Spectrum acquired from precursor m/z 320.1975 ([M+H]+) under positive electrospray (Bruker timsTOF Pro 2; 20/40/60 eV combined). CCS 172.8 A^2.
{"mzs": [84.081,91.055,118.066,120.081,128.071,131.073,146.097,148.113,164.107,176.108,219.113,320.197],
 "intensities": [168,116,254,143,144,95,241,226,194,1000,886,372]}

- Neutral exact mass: 319.1896
- Seeing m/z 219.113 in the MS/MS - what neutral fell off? C5H11NO
- Top-ranked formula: C17H25N3O3
- What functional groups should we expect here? alcohol, aniline nitrogen, urea, benzene ring, piperidine, morpholine
- SMILES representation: O=C(NCc1ccccc1N1CCOCC1)N1CCCC(O)C1
